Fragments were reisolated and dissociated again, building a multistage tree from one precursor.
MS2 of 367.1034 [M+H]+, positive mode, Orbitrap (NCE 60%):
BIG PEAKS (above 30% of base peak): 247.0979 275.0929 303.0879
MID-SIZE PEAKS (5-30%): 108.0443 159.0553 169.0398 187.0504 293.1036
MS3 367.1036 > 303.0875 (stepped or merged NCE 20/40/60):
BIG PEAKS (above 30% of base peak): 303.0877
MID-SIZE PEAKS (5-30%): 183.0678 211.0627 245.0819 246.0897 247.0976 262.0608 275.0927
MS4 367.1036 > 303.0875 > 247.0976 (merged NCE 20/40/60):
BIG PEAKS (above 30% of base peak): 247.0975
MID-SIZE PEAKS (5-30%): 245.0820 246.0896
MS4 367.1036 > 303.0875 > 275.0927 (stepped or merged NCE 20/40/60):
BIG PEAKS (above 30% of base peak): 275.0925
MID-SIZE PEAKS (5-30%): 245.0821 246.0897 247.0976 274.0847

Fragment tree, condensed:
C18H15N4O5+ -(CH4O3)-> C17H11N4O2+ -(C2O2)-> C15H11N4+
C18H15N4O5+ -(CH4O3)-> C17H11N4O2+ -(CO)-> C16H11N4O+
FORMULA: C18H14N4O5
SMILES: O=C(O)c1cccc(Nc2nccc(Nc3ccc(O)c(C(=O)O)c3)n2)c1
NAME: 5-))2-(3-Carboxyanilino)pyrimidin-4-yl(amino(-2-hydroxybenzoic acid
